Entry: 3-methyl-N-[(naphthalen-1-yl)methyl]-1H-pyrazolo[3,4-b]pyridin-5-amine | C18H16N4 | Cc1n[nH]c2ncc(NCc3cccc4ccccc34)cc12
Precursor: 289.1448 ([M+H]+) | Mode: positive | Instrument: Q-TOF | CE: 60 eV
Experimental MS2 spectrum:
[121.064:1.00] / [115.055:0.93] / [141.071:0.89] "C11H9+" / [120.057:0.85] "C6H6N3+" / [148.075:0.43] "C7H8N4+" / [80.037:0.31] / [93.045:0.30] / [94.053:0.28] / [107.048:0.25] / [106.041:0.14] / [105.045:0.11] / [147.067:0.09] "C7H7N4+" / [133.052:0.08] "C6H5N4+" / [79.029:0.06] / [67.042:0.04] / [165.070:0.03] / [139.055:0.03] "C11H7+" / [91.055:0.03] "C7H7+" / [81.044:0.03] / [134.072:0.03] "C7H8N3+"
